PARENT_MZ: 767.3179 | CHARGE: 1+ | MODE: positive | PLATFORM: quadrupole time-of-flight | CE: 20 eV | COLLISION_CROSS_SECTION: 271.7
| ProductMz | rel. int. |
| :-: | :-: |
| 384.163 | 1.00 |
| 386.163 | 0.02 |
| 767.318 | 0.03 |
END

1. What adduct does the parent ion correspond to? [2M+H]+
2. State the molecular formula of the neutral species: C22H25NO3S
3. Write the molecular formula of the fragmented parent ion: C44H51N2O6S2+
